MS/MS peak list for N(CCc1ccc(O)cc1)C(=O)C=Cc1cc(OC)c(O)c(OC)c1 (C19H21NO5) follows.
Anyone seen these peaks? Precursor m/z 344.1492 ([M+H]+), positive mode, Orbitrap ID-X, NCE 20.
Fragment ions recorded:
121.0648 4 C8H9O+
175.0391 8 C10H7O3+
207.0654 100 C11H11O4+
344.1492 12 C19H22NO5+
